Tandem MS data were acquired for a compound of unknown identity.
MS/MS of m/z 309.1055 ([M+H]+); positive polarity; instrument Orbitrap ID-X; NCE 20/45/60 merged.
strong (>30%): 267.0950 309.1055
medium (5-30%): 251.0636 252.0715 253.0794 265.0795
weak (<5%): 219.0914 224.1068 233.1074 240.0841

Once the [M+H]+ adduct is accounted for, M = 309.1055 - 1.0073 = 308.0982 Da.
24 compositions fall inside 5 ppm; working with C18H16N2OS (-0.4 ppm; RDBE 12).
Assigned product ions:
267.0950 C16H15N2S+, loss of C2H2O
265.0795 C16H13N2S+, loss of C2H4O
253.0794 C15H13N2S+, loss of C3H4O
252.0715 C15H12N2S+, loss of C3H5O
251.0636 C15H11N2S+, loss of C3H6O
240.0841 C15H14NS+, loss of C3H3NO
For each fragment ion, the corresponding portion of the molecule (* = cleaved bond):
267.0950 *CSc1nc2c(c(-c3ccccc3)c1C#N)CCC2
265.0795 *CSc1nc2c(c(-c3ccccc3)c1C#N)CCC2
253.0794 *Sc1nc2c(c(-c3ccccc3)c1C#N)CCC2
252.0715 *Sc1nc2c(c(-c3ccccc3)c1C#N)CCC2
Verdict: 2-[(2-oxopropyl)sulfanyl]-4-phenyl-6,7-dihydro-5H-cyclopenta[b]pyridine-3-carbonitrile, formula C18H16N2OS, SMILES CC(=O)CSc1nc2c(c(-c3ccccc3)c1C#N)CCC2.
